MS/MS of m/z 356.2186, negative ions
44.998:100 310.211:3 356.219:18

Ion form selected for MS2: [M+HCOO]-. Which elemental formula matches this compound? C16H29N3O3. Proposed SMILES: CC(C)CC(=O)N1CCC(NC(=O)NC2CCOCC2)CC1. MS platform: Orbitrap ID-X. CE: NCE 15.
